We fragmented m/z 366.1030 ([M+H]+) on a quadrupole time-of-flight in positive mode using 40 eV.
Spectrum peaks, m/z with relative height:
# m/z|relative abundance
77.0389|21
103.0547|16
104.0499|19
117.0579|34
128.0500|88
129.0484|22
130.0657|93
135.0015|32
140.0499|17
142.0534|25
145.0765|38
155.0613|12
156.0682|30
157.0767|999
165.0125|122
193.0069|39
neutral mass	365.0946
precursor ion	C18H16N5O2S+
fragments	193.0069 C8H5N2O2S+; 165.0125 C7H5N2OS+; 157.0767 C10H9N2+; 145.0765 C9H9N2+; 135.0015 C6H3N2S+; 128.0500 C9H6N+
diagnostic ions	77.0389 = phenyl
formula	C18H15N5O2S
smiles	O=C(Cn1cnc2sccc2c1=O)NCc1cnn(-c2ccccc2)c1
